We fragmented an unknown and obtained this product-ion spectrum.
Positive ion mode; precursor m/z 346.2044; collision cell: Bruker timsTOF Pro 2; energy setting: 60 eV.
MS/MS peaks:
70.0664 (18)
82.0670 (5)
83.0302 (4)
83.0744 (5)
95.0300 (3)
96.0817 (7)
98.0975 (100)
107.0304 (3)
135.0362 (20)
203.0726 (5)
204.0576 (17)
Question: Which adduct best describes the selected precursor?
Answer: [M+H]+
Question: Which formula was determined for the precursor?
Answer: C18H25FN5O+
Question: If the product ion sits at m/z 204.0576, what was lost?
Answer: C8H18N2
Question: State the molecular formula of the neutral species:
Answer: C18H24FN5O
Question: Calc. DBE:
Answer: 9
Question: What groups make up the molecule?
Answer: amide, tertiary amine, benzene ring, piperidine, aryl fluoride
Question: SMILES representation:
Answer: CCN(C(=O)c1nc(C)n(-c2ccc(F)cc2)n1)C1CCN(C)CC1
Question: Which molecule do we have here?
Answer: N-ethyl-1-(4-fluorophenyl)-5-methyl-N-(1-methylpiperidin-4-yl)-1H-1,2,4-triazole-3-carboxamide
